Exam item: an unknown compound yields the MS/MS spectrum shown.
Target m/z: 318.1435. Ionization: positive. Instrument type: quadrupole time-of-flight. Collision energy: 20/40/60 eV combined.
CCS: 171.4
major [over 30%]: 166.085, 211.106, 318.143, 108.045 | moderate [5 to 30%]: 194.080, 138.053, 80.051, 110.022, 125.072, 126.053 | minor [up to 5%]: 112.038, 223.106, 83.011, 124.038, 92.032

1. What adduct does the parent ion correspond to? [M+H]+
2. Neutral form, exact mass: 317.1351
3. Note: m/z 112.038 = C3H5F3N+
4. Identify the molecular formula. C14H18F3N3O2
5. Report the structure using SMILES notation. O=C(NCc1ccc(O)nc1)C1CCCN(CC(F)(F)F)C1
